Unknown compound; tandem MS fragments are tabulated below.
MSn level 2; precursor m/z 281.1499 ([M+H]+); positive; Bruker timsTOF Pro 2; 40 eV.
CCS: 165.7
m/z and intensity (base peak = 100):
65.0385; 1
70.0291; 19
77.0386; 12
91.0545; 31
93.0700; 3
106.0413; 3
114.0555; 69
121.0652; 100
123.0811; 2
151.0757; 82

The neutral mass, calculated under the [M+H]+ assumption, is 281.1499 - 1.0073 = 280.1426 Da.
18 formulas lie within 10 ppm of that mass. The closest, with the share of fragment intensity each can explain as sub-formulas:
C14H20N2O4 +1.1 ppm, 100%
C9H21ClN6O2 +4.2 ppm, 28%
C8H21N6O3P +4.8 ppm, 56%
C12H17FN6O -7.7 ppm, 53%
C12H19F3N2O2 +9.9 ppm, 29%
Result: C14H20N2O4 explains the most MS/MS signal at +1.1 ppm, RDBE 6.
The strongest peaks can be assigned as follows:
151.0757 C9H11O2+, loss of C5H10N2O2
121.0652 C8H9O+, loss of C6H12N2O3; methoxybenzyl
114.0555 C5H8NO2+, loss of C9H13NO2
93.0700 C7H9+, loss of C7H12N2O4
91.0545 C7H7+, loss of C7H14N2O4; benzyl/tropylium
77.0386 C6H5+, loss of C8H16N2O4; phenyl
70.0291 C3H4NO+, loss of C11H17NO3
Likely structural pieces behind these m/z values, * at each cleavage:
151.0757 *Cc1ccc(OC)cc1OC
114.0555 *C(=O)N1CCOCC1
Structure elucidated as c1c(OC)ccc(CNC(=O)N2CCOCC2)c1OC; its formula is C14H20N2O4.
